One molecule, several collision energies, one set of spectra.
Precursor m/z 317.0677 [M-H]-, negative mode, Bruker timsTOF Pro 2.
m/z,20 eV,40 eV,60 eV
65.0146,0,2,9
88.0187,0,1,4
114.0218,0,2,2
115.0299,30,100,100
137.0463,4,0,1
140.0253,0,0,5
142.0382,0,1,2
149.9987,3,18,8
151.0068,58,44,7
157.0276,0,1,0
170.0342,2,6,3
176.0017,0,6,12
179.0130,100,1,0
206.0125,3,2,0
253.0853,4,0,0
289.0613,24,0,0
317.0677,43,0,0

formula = C12H11ClN8O
smiles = Cn1cnnc1CNC(=O)c1ccc(-n2cnnn2)cc1Cl
name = 2-chloro-N-[(4-methyl-4H-1,2,4-triazol-3-yl)methyl]-4-(1H-1,2,3,4-tetrazol-1-yl)benzamide
